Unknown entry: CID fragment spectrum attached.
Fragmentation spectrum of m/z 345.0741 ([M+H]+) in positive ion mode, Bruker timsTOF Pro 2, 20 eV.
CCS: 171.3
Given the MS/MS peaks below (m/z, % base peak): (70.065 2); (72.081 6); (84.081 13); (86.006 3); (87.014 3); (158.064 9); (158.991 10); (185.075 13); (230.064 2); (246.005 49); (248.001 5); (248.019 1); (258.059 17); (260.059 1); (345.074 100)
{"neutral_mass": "344.0665", "precursor_ion": "C14H18FN2O3S2+", "fragments": "246.005 C9H9FNO2S2+, 185.075 C8H13N2OS+, 158.991 C6H4FO2S+, 84.081 C5H10N+, 72.081 C4H10N+", "formula": "C14H17FN2O3S2", "rdbe": "7", "smiles": "O=C(C1CSCN1S(=O)(=O)c1ccc(F)cc1)N1CCCC1"}
